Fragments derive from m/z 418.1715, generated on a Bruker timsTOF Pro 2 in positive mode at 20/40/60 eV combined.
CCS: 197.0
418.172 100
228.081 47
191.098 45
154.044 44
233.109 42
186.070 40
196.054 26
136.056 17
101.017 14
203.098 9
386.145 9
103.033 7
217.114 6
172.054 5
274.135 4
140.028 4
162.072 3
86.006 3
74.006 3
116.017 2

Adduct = [M+H]+
Formula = C20H24FN5O2S
Smiles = COCCc1nsc(N2CCOCC2c2c(C)nn(-c3ccccc3F)c2C)n1
Name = 3-[1-(2-fluorophenyl)-3,5-dimethyl-1H-pyrazol-4-yl]-4-[3-(2-methoxyethyl)-1,2,4-thiadiazol-5-yl]morpholine
